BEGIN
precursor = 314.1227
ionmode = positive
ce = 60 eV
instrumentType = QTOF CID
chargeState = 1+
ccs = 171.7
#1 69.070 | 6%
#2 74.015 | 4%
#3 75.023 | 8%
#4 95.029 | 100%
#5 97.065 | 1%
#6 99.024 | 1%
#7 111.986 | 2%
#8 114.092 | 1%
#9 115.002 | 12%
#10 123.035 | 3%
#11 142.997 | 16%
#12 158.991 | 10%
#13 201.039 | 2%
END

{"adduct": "[M+H]+", "formula": "C15H20FNO3S", "smiles": "O=C(NCCCS(=O)(=O)c1cccc(F)c1)C1CCCC1"}
